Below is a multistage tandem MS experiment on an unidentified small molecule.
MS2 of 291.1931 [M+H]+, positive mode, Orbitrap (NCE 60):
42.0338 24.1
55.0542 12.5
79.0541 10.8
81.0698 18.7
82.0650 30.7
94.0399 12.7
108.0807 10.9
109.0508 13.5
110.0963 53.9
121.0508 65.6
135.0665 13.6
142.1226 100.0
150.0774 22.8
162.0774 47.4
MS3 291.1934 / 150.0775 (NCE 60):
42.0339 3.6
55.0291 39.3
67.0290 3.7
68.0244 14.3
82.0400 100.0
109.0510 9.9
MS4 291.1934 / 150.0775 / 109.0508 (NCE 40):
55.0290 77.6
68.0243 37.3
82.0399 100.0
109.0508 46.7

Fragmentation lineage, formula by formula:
C14H23N6O+, minus C8H15NO gives C6H8N5+, minus C2H3N gives C4H5N4+
1. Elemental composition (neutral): C14H22N6O
2. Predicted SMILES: c1cnc(NCC2(COC)CCNCC2)c2nnc(C)n12
